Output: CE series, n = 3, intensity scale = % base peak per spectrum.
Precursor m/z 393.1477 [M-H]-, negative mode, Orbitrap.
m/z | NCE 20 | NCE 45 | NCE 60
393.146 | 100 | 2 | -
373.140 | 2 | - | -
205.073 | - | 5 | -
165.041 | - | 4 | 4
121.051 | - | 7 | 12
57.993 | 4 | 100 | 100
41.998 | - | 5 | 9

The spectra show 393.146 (C20H18FN6O2-) as the strongest signal at low energy, with 57.993 (CNO2-) taking its place at high energy.
What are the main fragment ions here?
121.051 C5H5N4-, 57.993 CNO2-
What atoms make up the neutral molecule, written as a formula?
C20H19FN6O2
Name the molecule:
Nanatinostat
Enter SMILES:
c1(N2CC3C(C2)C3NCc2ccc3cc(F)ccc3n2)ncc(C(=O)NO)cn1
